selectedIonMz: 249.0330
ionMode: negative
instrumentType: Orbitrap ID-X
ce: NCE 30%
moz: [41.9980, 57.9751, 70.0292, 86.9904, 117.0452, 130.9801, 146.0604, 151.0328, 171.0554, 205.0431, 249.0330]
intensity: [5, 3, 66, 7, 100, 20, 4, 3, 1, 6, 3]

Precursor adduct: [M-H]-. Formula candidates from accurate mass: C9H12FO5P (-1.4 ppm), C9H12F2N2S2 (-2.9 ppm), C11H10N2O3S (-3.7 ppm); 17 CHNOPSFCl formulas within 5 ppm. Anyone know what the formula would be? C11H10N2O3S. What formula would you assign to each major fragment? 205.0431 C10H9N2OS-, 151.0328 C7H7N2S-, 130.9801 C4H3O3S-, 117.0452 C7H5N2-, 86.9904 C3H3OS-, 57.9751 CNS-, 41.9980 CNO-. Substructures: carboxylic acid; aniline nitrogen; thioether; benzene ring. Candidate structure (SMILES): O=C(O)CC1SC(Nc2ccccc2)=NC1=O. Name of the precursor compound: 2-[4-oxo-2-(phenylimino)-1,3-thiazolidin-5-yl]acetic acid.
